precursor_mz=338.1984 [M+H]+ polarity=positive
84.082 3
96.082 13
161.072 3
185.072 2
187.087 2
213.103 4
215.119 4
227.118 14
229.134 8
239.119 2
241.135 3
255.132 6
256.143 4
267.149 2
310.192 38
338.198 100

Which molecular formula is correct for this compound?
C19H23N5O
SMILES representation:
O=C(c1cn(CC2CC2)nn1)N1CC2CCCN2Cc2ccccc21
Instrument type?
Bruker timsTOF Pro 2
Which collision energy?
20 eV
Collision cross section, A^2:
181.7
